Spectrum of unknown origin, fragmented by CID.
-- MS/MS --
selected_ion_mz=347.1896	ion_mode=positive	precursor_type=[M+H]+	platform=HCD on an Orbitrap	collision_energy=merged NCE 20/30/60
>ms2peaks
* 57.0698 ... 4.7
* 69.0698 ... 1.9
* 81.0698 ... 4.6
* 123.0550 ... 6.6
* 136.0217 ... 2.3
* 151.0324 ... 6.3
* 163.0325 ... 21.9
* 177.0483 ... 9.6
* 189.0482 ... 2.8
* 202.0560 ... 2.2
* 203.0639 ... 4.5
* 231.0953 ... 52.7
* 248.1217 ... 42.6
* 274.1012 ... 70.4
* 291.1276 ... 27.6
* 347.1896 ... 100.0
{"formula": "C18H26N4OS", "smiles": "CC(C)(C)NC(=O)NCC1CCN(c2nc3ccccc3s2)CC1"}
